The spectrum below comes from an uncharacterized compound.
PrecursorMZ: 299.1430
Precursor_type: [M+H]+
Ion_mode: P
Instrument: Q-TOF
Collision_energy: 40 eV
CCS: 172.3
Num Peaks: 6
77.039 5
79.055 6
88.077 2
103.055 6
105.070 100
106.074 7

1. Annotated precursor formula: C14H23N2O3S+
2. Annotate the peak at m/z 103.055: C8H7+
3. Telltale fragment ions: 77.039 = phenyl
4. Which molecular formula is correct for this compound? C14H22N2O3S
5. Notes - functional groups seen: secondary amine, sulfonamide, benzene ring, morpholine
6. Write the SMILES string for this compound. Cc1ccc(CNCCS(=O)(=O)N2CCOCC2)cc1
